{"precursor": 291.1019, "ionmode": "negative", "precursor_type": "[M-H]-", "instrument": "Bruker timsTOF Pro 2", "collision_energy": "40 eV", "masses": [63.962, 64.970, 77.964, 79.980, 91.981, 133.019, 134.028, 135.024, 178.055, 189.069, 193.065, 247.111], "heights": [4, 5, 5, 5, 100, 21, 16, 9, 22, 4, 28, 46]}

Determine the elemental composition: C11H20N2O5S. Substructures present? carboxylic acid; sulfonamide; morpholine; pyrrolidine. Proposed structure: CC1CN(S(=O)(=O)N2CCC(C(=O)O)C2)CC(C)O1. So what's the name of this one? 1-[(2,6-dimethylmorpholin-4-yl)sulfonyl]pyrrolidine-3-carboxylic acid.
